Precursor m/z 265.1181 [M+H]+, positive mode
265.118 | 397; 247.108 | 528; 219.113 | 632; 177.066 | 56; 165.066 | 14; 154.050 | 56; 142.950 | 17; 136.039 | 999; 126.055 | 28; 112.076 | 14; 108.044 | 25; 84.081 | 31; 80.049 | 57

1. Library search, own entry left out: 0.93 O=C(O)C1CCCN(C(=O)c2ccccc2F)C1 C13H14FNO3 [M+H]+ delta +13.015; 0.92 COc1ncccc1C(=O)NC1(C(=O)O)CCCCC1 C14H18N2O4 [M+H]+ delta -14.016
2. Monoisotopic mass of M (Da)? 264.1110
3. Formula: C13H16N2O4
4. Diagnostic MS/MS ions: 84.081 = tetrahydropyridinium (piperidine type)
5. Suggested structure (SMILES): Cn1ccc(C(=O)N2CCCC(C(=O)O)C2)cc1=O
6. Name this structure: 1-(1-methyl-2-oxo-1,2-dihydropyridine-4-carbonyl)piperidine-3-carboxylic acid
7. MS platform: Orbitrap ID-X
8. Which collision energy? 30% (normalized)
